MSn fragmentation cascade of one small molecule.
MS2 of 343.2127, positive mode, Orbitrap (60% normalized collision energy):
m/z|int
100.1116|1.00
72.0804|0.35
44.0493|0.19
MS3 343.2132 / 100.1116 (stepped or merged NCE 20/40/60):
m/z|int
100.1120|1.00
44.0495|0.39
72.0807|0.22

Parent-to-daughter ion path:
C19H27N4O2+, minus C13H13N3O2 gives C6H14N+
Q: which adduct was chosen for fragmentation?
[M+H]+
Which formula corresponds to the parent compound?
C19H26N4O2
Top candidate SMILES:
CCOC(=O)c1c(C)nc2n(CCN(CC)CC)c3ccccc3n12
